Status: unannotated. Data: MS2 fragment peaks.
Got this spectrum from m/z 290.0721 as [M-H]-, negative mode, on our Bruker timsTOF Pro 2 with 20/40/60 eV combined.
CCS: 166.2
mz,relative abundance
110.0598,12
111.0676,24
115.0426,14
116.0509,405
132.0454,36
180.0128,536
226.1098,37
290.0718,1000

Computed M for [M-H]-: 290.0721 + 1.0073 = 291.0794
Of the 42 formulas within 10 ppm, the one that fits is C12H13N5O2S (+1.3 ppm, RDBE 9).
Identify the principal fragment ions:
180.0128 C8H6NO2S-, loss of C4H6N4
116.0509 C8H6N-, loss of C4H6N4O2S
Rough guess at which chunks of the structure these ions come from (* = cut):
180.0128 *S(=O)(=O)c1cccc(CC#N)c1
116.0509 *c1cccc(CC#N)c1
What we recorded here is 3-(cyanomethyl)-N-(3-ethyl-1H-1,2,4-triazol-5-yl)benzene-1-sulfonamide, with formula C12H13N5O2S and SMILES c1cc(CC#N)cc(S(=O)(=O)Nc2nc(CC)n[nH]2)c1.
